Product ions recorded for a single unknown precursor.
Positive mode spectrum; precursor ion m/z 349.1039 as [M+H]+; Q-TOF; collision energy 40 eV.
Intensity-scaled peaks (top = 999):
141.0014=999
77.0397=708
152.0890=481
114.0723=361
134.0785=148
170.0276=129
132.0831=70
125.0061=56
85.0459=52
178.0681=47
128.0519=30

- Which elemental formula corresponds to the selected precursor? C14H19F2N2O4S+
- Annotate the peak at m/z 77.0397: C3H6FO+
- Proposed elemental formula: C14H18F2N2O4S
- How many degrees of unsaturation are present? 6
- Annotated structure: O=C(CNS(=O)(=O)c1ccccc1)N1CCC(F)(F)C(CO)C1
